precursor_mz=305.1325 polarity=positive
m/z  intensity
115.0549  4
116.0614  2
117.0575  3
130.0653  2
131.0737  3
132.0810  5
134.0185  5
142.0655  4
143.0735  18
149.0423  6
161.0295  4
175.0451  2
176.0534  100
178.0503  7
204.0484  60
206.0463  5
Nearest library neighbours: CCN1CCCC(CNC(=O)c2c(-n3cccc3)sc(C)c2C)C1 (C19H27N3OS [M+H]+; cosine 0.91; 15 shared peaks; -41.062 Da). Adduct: [M+H]+. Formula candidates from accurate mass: C8H22ClFN6OS (+1.3 ppm), C16H20N2O2S (+2.2 ppm), C11H18F2N6S (-9.7 ppm); 42 CHNOPSFCl formulas within 10 ppm. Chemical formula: C16H20N2O2S. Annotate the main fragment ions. 204.0484 C11H10NOS+, 176.0534 C10H10NS+, 161.0295 C9H7NS+. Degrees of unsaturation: 8. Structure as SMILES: Cc1sc(-n2cccc2)c(C(=O)NC2CCOCC2)c1C. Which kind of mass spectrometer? Bruker timsTOF Pro 2. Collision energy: 40 eV. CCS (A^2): 168.5.
